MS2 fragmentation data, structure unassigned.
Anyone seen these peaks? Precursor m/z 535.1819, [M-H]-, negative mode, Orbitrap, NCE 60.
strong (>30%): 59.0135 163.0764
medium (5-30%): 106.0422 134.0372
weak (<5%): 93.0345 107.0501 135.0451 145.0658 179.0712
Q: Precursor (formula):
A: C26H31O12-
Q: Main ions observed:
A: 163.0764 C10H11O2-, 134.0372 C8H6O2-, 106.0422 C7H6O-, 59.0135 C2H3O2-
Q: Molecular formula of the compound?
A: C26H32O12
Q: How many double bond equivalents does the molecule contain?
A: 11
Q: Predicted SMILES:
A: O1C(CO)C(O)C(O)C(O)C1Oc1ccc(COC(=O)C(O)(Cc2ccc(O)cc2)C(C)OC(C)=O)cc1
